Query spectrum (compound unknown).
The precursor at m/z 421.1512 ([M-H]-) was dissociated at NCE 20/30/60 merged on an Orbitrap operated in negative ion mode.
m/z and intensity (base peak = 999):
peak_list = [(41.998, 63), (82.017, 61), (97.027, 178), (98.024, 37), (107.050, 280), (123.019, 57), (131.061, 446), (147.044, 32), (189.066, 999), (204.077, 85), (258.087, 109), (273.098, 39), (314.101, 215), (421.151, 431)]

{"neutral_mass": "422.1590", "precursor_ion": "C22H21N4O5-", "fragments": "258.087 C13H12N3O3-, 107.050 C7H7O-, 97.027 C3H3N3O-", "diagnostic_ions": "41.998 = cyanate", "formula": "C22H22N4O5", "rdbe": "14", "groups": "amide, lactam, methoxy, benzene ring", "name": "N-{5-[1-(4-methoxyphenyl)-5-oxopyrrolidin-3-yl]-1,3,4-oxadiazol-2-yl}-2-(4-methylphenoxy)acetamide", "smiles": "COc1ccc(N2CC(c3nnc(NC(=O)COc4ccc(C)cc4)o3)CC2=O)cc1"}
